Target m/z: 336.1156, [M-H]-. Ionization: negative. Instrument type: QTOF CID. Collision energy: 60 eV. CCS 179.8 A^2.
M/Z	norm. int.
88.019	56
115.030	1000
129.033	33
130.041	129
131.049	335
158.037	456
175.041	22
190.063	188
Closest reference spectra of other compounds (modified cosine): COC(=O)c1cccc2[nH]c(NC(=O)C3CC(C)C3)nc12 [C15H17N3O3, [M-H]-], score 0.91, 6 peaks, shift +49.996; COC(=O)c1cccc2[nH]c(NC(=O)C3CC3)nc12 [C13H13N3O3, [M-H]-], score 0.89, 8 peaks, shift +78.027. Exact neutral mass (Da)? 337.1238. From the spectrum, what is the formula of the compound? C16H17F2N3O3. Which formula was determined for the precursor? C16H16F2N3O3-. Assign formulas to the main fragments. 130.041 C7H4N3-; 115.030 C7H3N2-. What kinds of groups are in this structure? ester, amide, methoxy, benzene ring, imidazole. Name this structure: methyl 2-(4,4-difluorocyclohexaneamido)-1H-1,3-benzodiazole-4-carboxylate. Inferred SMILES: COC(=O)c1cccc2[nH]c(NC(=O)C3CCC(F)(F)CC3)nc12.
